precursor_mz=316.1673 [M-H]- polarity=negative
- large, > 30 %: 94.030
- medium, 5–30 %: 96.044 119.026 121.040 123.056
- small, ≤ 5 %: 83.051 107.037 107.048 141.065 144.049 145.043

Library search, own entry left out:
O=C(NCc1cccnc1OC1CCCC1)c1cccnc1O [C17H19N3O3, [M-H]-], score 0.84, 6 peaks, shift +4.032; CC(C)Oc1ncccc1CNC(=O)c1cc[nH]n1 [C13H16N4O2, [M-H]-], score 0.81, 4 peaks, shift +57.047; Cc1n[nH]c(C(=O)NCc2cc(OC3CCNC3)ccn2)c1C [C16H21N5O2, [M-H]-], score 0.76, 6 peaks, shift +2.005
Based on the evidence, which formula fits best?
C17H23N3O3
For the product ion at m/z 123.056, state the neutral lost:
C11H15NO2
Which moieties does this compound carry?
amide, lactam, pyridine
Predicted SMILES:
O=C1CCCC(C(=O)NCc2cccnc2OC2CCCC2)N1
Instrument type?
Bruker timsTOF Pro 2
Energy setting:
60 eV
CCS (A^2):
185.7
